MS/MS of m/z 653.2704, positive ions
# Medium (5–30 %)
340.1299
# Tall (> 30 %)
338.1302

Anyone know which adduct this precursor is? [2M+Na]+. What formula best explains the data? C17H21N3OS. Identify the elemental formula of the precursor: C34H42N6NaO2S2+. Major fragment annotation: 338.1302 C17H21N3NaOS+. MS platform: Bruker timsTOF Pro 2. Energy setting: 20 eV. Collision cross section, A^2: 249.6.
